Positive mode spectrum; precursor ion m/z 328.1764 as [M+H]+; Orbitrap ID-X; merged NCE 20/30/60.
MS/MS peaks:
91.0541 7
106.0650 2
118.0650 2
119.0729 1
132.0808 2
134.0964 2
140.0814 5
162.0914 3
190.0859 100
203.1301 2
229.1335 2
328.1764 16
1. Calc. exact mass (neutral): 327.1695
2. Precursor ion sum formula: C17H22N5O2+
3. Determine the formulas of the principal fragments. 190.0859 C11H12NO2+, 162.0914 C10H12NO+
4. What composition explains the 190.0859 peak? C11H12NO2+
5. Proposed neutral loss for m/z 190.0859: C6H10N4
6. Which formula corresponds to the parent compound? C17H21N5O2
7. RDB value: 10
8. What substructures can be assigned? amide, aniline nitrogen, benzene ring, morpholine
9. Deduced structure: O=C(c1ccc(N2CCOCC2)cc1)N1CC(Cn2ccnn2)C1
